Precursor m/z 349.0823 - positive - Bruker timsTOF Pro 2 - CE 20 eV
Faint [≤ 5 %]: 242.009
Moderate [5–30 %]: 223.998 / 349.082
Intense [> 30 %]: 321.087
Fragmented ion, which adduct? [M+H-NH3]+
Exact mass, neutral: 365.1010
Formula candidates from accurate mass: C17H17F2N3O2S (+1.7 ppm), C15H22F2NO3PS (-2.8 ppm), C10H17F5N5O2P (-6.7 ppm), C13H21Cl2F4N3 (-9.0 ppm); 116 CHNOPSFCl formulas within 10 ppm
Which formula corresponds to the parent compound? C17H17F2N3O2S
Q: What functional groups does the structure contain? amide, benzene ring, thiazole, aryl fluoride
Please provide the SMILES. CN(C(=O)c1csc(-c2ccc(F)c(F)c2)n1)C1(C(N)=O)CCCC1
